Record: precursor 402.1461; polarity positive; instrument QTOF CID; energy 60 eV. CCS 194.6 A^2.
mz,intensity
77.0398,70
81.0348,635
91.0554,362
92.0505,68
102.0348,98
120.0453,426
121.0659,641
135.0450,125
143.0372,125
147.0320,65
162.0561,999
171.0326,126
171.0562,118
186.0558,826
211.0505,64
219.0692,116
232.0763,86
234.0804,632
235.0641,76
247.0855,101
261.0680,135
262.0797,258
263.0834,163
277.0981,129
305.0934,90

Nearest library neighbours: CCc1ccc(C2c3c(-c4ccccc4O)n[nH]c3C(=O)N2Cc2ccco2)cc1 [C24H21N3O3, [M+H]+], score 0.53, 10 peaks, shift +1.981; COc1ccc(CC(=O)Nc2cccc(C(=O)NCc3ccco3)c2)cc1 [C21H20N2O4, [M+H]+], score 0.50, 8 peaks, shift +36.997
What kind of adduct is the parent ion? [M+H]+
Which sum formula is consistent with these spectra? C23H19N3O4
Translate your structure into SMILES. COc1cccc(C2c3c(-c4ccccc4O)n[nH]c3C(=O)N2Cc2ccco2)c1
Substance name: 5-[(furan-2-yl)methyl]-3-(2-hydroxyphenyl)-4-(3-methoxyphenyl)-1H,4H,5H,6H-pyrrolo[3,4-c]pyrazol-6-one
